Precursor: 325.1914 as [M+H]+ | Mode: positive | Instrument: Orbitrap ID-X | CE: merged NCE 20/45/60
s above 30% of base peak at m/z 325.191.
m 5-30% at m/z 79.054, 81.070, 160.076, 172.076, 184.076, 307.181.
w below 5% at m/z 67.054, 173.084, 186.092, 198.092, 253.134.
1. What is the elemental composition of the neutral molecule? C20H24N2O2
2. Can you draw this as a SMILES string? C1(C(O)c2ccnc3ccc(OC)cc23)CC2CCN1CC2C=C
3. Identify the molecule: 6'-Methoxycinchonan-9-ol
